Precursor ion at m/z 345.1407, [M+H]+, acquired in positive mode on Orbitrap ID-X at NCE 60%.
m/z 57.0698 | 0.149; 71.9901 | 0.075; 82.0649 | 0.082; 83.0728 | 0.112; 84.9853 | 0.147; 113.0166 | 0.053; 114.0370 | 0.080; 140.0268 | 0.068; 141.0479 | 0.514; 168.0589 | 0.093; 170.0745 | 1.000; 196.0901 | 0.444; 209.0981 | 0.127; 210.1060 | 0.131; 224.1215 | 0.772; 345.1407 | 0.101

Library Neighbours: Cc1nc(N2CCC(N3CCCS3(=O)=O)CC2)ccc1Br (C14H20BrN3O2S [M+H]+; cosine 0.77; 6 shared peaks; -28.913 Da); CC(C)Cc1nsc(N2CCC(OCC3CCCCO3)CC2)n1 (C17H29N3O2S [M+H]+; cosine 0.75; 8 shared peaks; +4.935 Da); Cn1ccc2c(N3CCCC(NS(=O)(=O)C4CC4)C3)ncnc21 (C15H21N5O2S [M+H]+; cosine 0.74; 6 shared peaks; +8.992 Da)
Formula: C14H24N4O2S2
Rdbe: 5
Smiles: CC(C)(C)c1nnc(N2CCCC(NS(=O)(=O)C3CC3)C2)s1
